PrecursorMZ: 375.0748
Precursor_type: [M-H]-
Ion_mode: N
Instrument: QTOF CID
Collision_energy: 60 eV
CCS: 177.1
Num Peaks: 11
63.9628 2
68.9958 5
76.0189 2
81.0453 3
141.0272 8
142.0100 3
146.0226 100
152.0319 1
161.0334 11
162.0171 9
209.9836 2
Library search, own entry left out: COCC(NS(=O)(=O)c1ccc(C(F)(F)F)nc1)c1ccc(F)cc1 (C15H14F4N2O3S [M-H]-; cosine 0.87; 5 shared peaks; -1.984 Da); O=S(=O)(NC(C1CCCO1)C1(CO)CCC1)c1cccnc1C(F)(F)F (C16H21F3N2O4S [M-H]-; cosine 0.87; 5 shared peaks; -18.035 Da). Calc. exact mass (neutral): 376.0817. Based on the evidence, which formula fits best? C14H15F3N4O3S. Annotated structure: Cn1cc(C2OCCC2NS(=O)(=O)c2ccc(C(F)(F)F)nc2)cn1. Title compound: N-[(2R,3S)-2-(1-methyl-1H-pyrazol-4-yl)oxolan-3-yl]-6-(trifluoromethyl)pyridine-3-sulfonamide.
